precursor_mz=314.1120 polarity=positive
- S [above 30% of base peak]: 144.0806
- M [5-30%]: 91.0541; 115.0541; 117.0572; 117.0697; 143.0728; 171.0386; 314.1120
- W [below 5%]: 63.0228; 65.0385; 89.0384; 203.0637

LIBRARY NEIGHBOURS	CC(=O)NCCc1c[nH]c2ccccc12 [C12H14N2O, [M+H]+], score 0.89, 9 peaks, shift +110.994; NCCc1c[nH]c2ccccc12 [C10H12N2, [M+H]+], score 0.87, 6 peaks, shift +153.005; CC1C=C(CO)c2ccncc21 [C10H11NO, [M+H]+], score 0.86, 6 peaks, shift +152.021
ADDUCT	[M+H]+
FORMULA	C17H16FN3S
RDBE	11
SMILES	Fc1ccccc1NC(=S)NCCc1c[nH]c2ccccc12
INSTRUMENT	Orbitrap ID-X, MSn scans merged into one pseudo-MS2
COLLISION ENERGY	merged NCE 20/30/40/60
